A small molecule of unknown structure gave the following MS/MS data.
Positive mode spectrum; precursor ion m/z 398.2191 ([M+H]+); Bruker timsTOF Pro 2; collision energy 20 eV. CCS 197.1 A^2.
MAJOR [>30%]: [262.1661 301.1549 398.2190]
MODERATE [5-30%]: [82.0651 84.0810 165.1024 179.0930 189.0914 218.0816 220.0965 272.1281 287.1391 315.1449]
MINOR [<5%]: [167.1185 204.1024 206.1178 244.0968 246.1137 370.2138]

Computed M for [M+H]+: 398.2191 - 1.0073 = 397.2118
Exam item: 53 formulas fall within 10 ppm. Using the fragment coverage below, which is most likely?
C21H27N5O3 +1.1 ppm, 100%
C21H35NO2S2 +2.3 ppm, 92%
C16H28ClN9O +3.2 ppm, 100%
C15H28N9O2P +3.7 ppm, 100%
C16H36ClN5S2 +4.4 ppm, 92%
Parsimony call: C21H27N5O3 (+1.1 ppm, RDBE 11) beats C16H28ClN9O, which covers the fragments equally but needs more heteroatom kinds.
Main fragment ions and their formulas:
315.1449 C16H19N4O3+, loss of C5H9N
262.1661 C13H20N5O+, loss of C8H8O2
220.0965 C12H14NO3+, loss of C9H14N4
218.0816 C12H12NO3+, loss of C9H16N4
206.1178 C12H16NO2+, loss of C9H12N4O
189.0914 C12H13O2+, loss of C9H15N5O
179.0930 C8H11N4O+, loss of C13H17NO2
84.0810 C5H10N+, loss of C16H18N4O3; tetrahydropyridinium (piperidine type)
82.0651 C5H8N+, loss of C16H20N4O3
Fragmentation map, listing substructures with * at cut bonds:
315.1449 *n1nnc(C(=O)N2CCCC2c2cccc3c2OCCO3)c1C
262.1661 *C1CCCN1C(=O)c1nnn(C2CCNCC2)c1C
206.1178 *N1CCCC1c1cccc2c1OCCO2
189.0914 *CCCC(*)c1cccc2c1OCCO2
Match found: C21H27N5O3 / Cc1c(C(=O)N2CCCC2c2cccc3c2OCCO3)nnn1C1CCNCC1
